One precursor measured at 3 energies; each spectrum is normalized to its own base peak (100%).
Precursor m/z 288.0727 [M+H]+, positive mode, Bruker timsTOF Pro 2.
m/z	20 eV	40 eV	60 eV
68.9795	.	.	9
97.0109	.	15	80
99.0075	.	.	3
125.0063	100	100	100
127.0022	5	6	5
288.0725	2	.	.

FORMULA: C12H17NO3S2
SMILES: Cc1cscc1C(=O)N1CCS(=O)(=O)C(C)C1C
